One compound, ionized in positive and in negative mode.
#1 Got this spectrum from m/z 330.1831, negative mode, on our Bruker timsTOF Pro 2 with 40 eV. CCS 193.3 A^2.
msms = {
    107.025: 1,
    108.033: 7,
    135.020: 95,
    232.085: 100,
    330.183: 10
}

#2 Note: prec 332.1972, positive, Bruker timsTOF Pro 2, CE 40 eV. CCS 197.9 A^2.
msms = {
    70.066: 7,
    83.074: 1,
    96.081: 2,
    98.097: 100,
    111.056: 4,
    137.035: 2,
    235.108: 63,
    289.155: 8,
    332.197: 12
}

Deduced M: 331.1904 from 330.1831 as [M-H]-; 331.1899 from 332.1972 as [M+H]+.
Which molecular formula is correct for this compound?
C18H25N3O3
Identify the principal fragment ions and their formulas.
from the [M+H]+ precursor, 289.155 C16H21N2O3+; 235.108 C12H15N2O3+; 111.056 C5H7N2O+; 98.097 C6H12N+; 70.066 C4H8N+
Report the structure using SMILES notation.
CN1CCC(Oc2ccc(NC(=O)C3CC4CCC3O4)cn2)CC1
What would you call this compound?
N-{6-[(1-methylpiperidin-4-yl)oxy]pyridin-3-yl}-7-oxabicyclo[2.2.1]heptane-2-carboxamide
